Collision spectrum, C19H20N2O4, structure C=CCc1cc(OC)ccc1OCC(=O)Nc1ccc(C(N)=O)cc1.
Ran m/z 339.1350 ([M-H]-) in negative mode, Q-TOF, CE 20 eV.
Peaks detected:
- Strong, over 30%: 339.136; 281.130; 163.077; 148.054; 136.041; 135.057
- Medium, 5 to 30%: 311.141; 266.107
Ion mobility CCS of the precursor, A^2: 191.8
